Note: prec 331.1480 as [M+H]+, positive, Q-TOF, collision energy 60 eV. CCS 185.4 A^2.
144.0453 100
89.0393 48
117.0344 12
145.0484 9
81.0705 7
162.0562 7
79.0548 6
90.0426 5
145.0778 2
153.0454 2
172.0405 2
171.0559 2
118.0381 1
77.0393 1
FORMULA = C18H22N2O2S
FRAGMENTS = 144.0453 C9H6NO+; 81.0705 C6H9+; 79.0548 C6H7+
RDBE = 9
NAME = N-[3-(ethylsulfanyl)cyclohexyl]-1-oxo-1,2-dihydroisoquinoline-3-carboxamide
SMILES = CCSC1CCCC(NC(=O)c2cc3ccccc3c(=O)[nH]2)C1
